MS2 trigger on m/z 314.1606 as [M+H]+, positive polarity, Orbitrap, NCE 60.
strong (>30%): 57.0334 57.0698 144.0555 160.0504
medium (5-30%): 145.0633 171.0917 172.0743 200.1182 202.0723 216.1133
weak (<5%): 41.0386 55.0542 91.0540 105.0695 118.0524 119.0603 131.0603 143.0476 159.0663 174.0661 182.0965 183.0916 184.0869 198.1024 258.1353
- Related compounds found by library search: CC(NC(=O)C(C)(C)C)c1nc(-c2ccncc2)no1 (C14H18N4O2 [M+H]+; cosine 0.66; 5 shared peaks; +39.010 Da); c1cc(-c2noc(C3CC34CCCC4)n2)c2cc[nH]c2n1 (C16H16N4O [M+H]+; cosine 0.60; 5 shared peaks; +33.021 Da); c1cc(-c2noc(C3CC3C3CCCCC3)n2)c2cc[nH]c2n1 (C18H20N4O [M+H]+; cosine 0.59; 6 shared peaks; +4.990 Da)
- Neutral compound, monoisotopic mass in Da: 313.1539
- Composition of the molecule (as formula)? C16H19N5O2
- Any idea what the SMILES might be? CCC(=O)Nc1nonc1-c1nc2ccccc2n1CC(C)C
